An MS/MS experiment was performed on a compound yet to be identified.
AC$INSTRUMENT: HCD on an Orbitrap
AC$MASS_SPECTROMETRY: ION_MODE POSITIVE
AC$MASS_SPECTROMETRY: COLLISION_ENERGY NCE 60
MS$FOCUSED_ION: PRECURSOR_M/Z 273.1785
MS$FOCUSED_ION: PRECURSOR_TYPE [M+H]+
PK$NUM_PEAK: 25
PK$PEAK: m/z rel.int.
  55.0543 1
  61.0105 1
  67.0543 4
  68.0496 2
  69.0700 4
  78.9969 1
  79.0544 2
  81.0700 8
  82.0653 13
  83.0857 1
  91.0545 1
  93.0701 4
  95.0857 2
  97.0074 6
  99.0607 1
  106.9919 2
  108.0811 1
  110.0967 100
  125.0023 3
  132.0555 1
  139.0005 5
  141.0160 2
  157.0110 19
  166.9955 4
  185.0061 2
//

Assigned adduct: [M+H]+. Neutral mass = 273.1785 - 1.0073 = 272.1712 Da.
The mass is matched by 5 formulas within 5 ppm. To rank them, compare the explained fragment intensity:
C9H20N8O2 +1.1 ppm, 6%
C14H25FN2S -3.8 ppm, 6%
C14H22F2N2O +4.4 ppm, 6%
Same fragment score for C14H22F2N2O and C9H20N8O2; reported formula C14H22F2N2O (error +4.4 ppm, RDBE 4).
Candidate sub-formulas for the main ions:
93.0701 C7H9+, loss of C7H14F2N2O
82.0653 C5H8N+, loss of C9H15F2NO
81.0700 C6H9+, loss of C8H14F2N2O
69.0700 C5H9+, loss of C9H14F2N2O
67.0543 C5H7+, loss of C9H16F2N2O
Confirmed: CC1(CNC(=O)C23CCCC2NCC3)CC(F)(F)C1 (C14H22F2N2O).
